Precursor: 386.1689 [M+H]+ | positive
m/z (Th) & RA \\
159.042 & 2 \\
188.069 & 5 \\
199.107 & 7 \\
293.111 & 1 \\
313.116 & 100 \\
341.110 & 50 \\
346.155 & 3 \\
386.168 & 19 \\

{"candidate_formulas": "C18H22F3N3O3 (+0.8 ppm), C20H26ClF2NO2 (-1.0 ppm), C13H26ClF2N7S (-2.8 ppm); 87 CHNOPSFCl formulas within 10 ppm", "formula": "C18H22F3N3O3", "neutral_losses": "C2H7N (dimethylamine or ethylamine) to 341.110", "smiles": "c1(C(F)(F)F)cccc(CN2CC(C(=O)NC(C)C(=O)N(C)C)CC2=O)c1", "name": "N,N-dimethyl-2-[(5-oxo-1-{[3-(trifluoromethyl)phenyl]methyl}pyrrolidin-3-yl)formamido]propanamide", "instrument": "Bruker timsTOF Pro 2", "collision_energy": "20 eV", "ccs": "178.7"}
